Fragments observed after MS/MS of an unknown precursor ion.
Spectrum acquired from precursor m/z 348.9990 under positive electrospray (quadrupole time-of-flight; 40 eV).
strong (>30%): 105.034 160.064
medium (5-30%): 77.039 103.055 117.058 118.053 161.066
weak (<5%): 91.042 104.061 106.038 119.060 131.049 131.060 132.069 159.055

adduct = [M+H]+
neutral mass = 347.9910
formula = C15H10BrFN2O2
groups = benzene ring; aryl fluoride; aryl bromide
smiles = Fc1ccc(OCc2nnc(-c3ccccc3)o2)c(Br)c1
